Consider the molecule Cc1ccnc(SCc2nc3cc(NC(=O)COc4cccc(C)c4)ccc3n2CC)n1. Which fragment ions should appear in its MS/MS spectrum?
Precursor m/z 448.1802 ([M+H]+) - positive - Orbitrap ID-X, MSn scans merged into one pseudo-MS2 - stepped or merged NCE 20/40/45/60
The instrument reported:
158.0711:18 159.0790:14 160.0868:14 174.1026:6 175.1104:9 186.1025:14 187.0739:21 187.1104:14 188.1181:11 214.0976:11 215.1054:13 295.1316:14 308.1494:6 322.1550:58 415.1999:13 448.1798:100
